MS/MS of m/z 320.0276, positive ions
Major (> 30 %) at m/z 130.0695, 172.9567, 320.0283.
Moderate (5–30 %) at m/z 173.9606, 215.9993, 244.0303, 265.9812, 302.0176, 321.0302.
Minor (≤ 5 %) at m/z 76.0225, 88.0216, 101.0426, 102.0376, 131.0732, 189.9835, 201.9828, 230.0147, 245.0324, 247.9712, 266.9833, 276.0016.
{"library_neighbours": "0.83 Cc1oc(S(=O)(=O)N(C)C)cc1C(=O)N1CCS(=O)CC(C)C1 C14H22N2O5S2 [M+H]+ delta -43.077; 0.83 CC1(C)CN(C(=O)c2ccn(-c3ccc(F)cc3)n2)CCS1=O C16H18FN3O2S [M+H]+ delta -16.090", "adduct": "[M+H]+", "formula": "C13H15Cl2NO2S", "fragments": "302.0176 C13H14Cl2NOS+; 265.9812 C9H10Cl2NO2S+; 244.0303 C11H12Cl2NO+; 172.9567 C7H3Cl2O+; 130.0695 C6H12NS+", "smiles": "CC1CCN(C(=O)c2ccc(Cl)cc2Cl)CCS1=O", "instrument": "Bruker timsTOF Pro 2", "collision_energy": "20 eV", "ccs": "164.4"}
